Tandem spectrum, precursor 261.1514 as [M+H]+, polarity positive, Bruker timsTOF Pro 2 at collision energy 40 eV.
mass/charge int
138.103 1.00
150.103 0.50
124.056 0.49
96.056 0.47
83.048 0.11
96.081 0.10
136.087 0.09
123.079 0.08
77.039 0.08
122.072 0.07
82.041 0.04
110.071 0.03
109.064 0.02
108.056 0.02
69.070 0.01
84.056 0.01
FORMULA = C14H17FN4
RDBE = 8
GROUPS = aniline nitrogen; benzene ring; aryl fluoride
SMILES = Fc1ccccc1NCc1nnc2n1CCCCC2
